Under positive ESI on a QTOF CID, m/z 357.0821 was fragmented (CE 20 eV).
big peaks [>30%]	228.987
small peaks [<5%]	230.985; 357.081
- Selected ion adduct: [M+H]+
- Predicted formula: C15H21BrN2O3
- Which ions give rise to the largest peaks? 228.987 C9H10BrO2+
- Functional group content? lactam; methoxy; secondary amine; benzene ring; aryl bromide
- Annotation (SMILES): COc1cc(Br)c(CNC2CCCCNC2=O)cc1OC
